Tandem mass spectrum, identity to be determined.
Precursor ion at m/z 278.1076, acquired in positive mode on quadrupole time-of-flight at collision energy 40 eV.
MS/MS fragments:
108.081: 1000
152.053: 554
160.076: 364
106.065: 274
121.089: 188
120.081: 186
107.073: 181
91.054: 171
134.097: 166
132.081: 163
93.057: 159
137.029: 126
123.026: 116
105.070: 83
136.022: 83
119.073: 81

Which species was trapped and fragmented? [M+H]+
What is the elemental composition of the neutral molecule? C12H15N5OS
Which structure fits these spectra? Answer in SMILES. Cc1cccc(NC(=O)CSc2nnnn2C)c1C
